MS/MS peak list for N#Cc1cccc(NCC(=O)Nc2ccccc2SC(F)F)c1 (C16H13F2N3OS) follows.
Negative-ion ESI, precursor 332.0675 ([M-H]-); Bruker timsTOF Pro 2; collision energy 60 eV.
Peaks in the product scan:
102.036/3|117.045/2|124.023/100|134.007/18
CCS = 174.8
